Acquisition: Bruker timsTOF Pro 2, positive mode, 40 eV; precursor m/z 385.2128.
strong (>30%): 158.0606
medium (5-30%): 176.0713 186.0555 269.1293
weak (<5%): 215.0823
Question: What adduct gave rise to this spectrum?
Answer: [M+H]+
Question: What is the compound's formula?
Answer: C22H28N2O4
Question: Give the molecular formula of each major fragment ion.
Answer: 269.1293 C16H17N2O2+, 215.0823 C12H11N2O2+, 186.0555 C11H8NO2+, 158.0606 C10H8NO+
Question: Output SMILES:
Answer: COc1ccc2nc(C(=O)N3CCC(OCC4CCCCO4)CC3)ccc2c1
